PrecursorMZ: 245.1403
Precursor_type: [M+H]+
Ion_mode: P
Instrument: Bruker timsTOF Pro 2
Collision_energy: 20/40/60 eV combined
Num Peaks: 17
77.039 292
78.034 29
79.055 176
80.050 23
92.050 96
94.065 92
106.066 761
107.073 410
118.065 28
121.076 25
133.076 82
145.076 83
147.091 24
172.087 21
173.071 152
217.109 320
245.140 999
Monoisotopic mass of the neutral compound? 244.1324. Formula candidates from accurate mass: C5H18ClFN8 (+1.3 ppm), C13H16N4O (+2.5 ppm), C13H24S2 (+4.4 ppm); 9 CHNOPSFCl formulas within 10 ppm. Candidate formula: C13H16N4O. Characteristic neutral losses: C2H4 (ethylene) to 217.109. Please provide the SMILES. CCOc1cc(NCc2cncc(C)c2)ncn1.
